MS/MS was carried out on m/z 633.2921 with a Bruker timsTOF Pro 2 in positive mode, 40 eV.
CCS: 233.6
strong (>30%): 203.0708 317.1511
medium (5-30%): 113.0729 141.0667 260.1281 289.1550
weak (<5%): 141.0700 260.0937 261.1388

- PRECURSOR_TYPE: [2M+H]+
- MONOISOTOPIC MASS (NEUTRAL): 316.1423
- Molecular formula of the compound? C17H20N2O4
- Main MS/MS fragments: 317.1511 C17H21N2O4+; 289.1550 C16H21N2O3+; 260.1281 C15H18NO3+; 203.0708 C12H11O3+; 141.0667 C6H9N2O2+
- Structure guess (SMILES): CC1CN(C(=O)c2oc3c(OC)cc(C)cc3c2C)CC(=O)N1
- What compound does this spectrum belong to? 4-(7-methoxy-3,5-dimethyl-1-benzofuran-2-carbonyl)-6-methylpiperazin-2-one
